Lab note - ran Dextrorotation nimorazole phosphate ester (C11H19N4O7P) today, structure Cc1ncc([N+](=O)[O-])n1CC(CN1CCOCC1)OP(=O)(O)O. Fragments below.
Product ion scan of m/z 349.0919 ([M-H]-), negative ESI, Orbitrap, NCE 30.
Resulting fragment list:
[78.9586,1000] [O3P-], [95.9614,76] [HO4P-], [96.9692,633] [H2O4P-], [126.0304,722] [C4H4N3O2-], [217.0377,35] [C7H10N2O4P-], [222.0529,394] [C7H13NO5P-], [302.0900,190] [C11H17N3O5P-], [349.0902,36] [C11H18N4O7P-].
